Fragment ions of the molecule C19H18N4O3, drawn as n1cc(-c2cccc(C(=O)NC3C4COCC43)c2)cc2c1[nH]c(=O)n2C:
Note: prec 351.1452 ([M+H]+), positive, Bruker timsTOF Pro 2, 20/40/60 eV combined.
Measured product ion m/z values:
[
140.050 = 7 C10H6N+
154.066 = 3 C11H8N+
167.061 = 5
169.077 = 4
181.071 = 4
196.088 = 5 C12H10N3+
197.077 = 2
209.059 = 7
223.075 = 5
224.083 = 75 C13H10N3O+
252.078 = 50 C14H10N3O2+
269.104 = 2 C14H13N4O2+
351.147 = 100 C19H19N4O3+
]
